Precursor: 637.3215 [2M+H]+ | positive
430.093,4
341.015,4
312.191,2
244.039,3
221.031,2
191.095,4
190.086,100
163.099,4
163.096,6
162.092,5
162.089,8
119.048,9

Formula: C17H22N2O4
Fragments: 190.086 C11H12NO2+, 162.092 C10H12NO+, 119.048 C8H7O+
Smiles: Cc1ccc(C(=O)N(C)CC(=O)N2CCCC(C(=O)O)C2)cc1
Name: 1-{2-[N-methyl-1-(4-methylphenyl)formamido]acetyl}piperidine-3-carboxylic acid
Instrument: Bruker timsTOF Pro 2
Collision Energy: 40 eV
Ccs: 239.0
